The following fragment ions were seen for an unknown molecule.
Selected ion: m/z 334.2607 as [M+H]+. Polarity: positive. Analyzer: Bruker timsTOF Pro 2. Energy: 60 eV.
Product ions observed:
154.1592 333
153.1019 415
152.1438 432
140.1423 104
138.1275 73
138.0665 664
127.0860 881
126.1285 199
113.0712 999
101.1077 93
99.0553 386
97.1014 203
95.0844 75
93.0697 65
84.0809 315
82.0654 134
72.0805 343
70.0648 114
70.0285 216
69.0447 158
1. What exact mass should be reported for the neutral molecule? 333.2529
2. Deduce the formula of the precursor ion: C18H32N5O+
3. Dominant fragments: 153.1019 C8H13N2O+; 152.1438 C10H18N+; 138.0665 C6H8N3O+; 127.0860 C6H11N2O+; 113.0712 C5H9N2O+
4. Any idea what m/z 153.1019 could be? C8H13N2O+
5. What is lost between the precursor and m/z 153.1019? C10H19N3
6. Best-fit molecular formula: C18H31N5O
7. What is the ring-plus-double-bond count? 6
8. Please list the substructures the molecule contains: tertiary amine, urea, imidazole
9. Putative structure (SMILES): O=C(NCCn1ccnc1)N1CCCN(CC2CCCCC2)CC1
